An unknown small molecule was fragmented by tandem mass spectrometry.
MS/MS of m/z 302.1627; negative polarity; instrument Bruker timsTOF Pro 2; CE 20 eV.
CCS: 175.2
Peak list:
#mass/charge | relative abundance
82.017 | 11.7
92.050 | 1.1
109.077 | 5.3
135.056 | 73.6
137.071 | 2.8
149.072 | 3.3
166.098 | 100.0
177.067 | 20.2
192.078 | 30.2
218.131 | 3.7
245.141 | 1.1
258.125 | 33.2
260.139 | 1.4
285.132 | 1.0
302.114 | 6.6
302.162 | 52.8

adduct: [M-H]-
neutral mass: 303.1695
precursor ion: C15H20N5O2-
fragments: 218.131 C12H16N3O-, 192.078 C9H10N3O2-, 177.067 C9H9N2O2-, 166.098 C8H12N3O-, 149.072 C8H9N2O-, 135.056 C7H7N2O-, 109.077 C6H9N2-
formula: C15H21N5O2
rdbe: 8
groups: amide; pyrazole
smiles: Cc1cc(CC(=O)NC2CCCC2Oc2cn[nH]c2)n(C)n1
